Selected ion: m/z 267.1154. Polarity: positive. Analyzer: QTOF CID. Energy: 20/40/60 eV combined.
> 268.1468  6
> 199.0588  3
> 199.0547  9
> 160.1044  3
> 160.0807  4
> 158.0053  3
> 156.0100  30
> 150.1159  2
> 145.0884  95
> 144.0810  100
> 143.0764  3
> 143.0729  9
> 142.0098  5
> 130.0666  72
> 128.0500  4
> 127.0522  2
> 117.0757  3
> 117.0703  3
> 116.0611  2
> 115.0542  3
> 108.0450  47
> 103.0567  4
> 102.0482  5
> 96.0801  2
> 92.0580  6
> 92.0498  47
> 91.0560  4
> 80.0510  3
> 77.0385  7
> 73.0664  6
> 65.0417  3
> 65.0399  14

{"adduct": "[M+H]+", "formula": "C13H18N2O2S", "precursor_ion": "C13H19N2O2S+", "fragments": "156.0100 C6H6NO2S+, 145.0884 C10H11N+, 144.0810 C10H10N+, 130.0666 C9H8N+, 92.0498 C6H6N+", "groups": "aniline nitrogen; sulfonamide; benzene ring; alkyne", "smiles": "CC#CCNc1ccc(S(=O)(=O)NC(C)C)cc1"}
